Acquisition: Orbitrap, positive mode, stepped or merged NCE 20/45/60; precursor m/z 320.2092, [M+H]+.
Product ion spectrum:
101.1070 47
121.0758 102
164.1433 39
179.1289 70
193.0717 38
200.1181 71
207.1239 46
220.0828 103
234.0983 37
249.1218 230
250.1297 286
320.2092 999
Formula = C16H25N5O2
Smiles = CCCCCn1c(N2CCCCC2)nc2c1c(=O)[nH]c(=O)n2C
